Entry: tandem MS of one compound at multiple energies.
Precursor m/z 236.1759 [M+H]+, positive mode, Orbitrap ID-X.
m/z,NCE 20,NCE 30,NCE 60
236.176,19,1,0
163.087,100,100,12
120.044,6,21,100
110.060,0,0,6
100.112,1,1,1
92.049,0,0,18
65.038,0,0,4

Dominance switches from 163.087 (C9H11N2O+) to 120.044 (C7H6NO+) across the collision energy range.
Peak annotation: 163.087 C9H11N2O+; 120.044 C7H6NO+; 92.049 C6H6N+. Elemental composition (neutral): C13H21N3O. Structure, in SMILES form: C(CNC(=O)c1ccc(N)cc1)N(CC)CC. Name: Procainamide.
